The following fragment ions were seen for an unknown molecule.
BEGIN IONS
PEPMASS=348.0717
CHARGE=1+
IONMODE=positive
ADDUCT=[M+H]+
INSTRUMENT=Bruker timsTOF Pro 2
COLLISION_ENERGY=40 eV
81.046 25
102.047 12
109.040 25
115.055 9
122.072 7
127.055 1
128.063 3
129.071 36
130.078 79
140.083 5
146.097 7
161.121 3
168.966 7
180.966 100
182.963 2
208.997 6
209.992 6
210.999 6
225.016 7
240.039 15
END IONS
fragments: 180.966 C8H6Br+, 130.078 C10H10+, 129.071 C10H9+, 109.040 C5H5N2O+, 81.046 C4H5N2+
formula: C16H18BrN3O
smiles: CN(CC1(c2ccc(Br)cc2)CC1)C(=O)Cc1ccn[nH]1
